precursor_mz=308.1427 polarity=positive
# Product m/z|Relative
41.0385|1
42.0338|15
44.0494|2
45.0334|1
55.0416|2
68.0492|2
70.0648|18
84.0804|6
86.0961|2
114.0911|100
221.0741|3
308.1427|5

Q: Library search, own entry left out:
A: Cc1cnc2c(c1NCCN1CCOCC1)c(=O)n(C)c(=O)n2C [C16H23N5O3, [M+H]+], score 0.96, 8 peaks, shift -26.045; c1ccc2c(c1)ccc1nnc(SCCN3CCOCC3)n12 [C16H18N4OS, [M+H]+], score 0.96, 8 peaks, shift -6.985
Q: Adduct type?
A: [M+H]+
Q: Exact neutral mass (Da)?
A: 307.1354
Q: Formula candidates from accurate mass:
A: C15H21N3O2S (-0.1 ppm), C13H15F2N7 (-0.9 ppm), C8H18FN9OS (+4.9 ppm); 15 CHNOPSFCl formulas within 5 ppm
Q: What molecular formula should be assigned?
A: C15H21N3O2S
Q: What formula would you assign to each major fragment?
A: 114.0911 C6H12NO+; 70.0648 C4H8N+; 42.0338 C2H4N+
Q: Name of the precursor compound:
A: Fabomotizole
Q: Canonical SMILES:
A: CCOc1ccc2nc(SCCN3CCOCC3)[nH]c2c1
Q: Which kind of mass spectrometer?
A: Orbitrap ID-X, MSn scans merged into one pseudo-MS2
Q: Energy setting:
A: NCE 20/30/40/60 merged
